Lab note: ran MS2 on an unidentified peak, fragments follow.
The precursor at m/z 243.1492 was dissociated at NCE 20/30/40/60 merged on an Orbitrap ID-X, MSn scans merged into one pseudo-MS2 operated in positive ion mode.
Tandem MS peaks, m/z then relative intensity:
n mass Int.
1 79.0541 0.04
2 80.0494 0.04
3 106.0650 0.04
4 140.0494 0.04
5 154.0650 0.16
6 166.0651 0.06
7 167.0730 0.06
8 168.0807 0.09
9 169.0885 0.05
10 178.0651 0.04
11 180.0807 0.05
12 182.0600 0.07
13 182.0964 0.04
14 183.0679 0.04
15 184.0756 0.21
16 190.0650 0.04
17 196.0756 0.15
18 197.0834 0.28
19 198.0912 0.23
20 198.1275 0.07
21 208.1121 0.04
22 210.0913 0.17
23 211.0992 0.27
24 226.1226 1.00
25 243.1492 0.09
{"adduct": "[M+H]+", "neutral_mass": "242.1419", "neutral_losses": "H3N (ammonia) to 226.1226", "formula": "C15H18N2O", "rdbe": "8", "smiles": "CC=C1C2C=C(C)CC1(N)c1ccc(=O)[nH]c1C2", "name": "Huperzine A"}
